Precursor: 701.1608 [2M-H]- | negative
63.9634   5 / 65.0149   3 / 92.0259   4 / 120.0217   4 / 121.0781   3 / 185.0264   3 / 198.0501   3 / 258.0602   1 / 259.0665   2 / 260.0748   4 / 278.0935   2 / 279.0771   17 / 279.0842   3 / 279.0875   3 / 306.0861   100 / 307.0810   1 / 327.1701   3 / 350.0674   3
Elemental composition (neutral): C16H12F3N3O3
Major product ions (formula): 306.0861 C15H11F3N3O-; 92.0259 C4H2N3-
Which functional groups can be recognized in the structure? carboxylic acid, amide, benzene ring, trifluoromethyl
SMILES: O=C(O)c1cnc(C(=O)N2CCc3cc(C(F)(F)F)ccc3C2)cn1
Instrument: Bruker timsTOF Pro 2
Energy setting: 60 eV
Collision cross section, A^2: 248.3
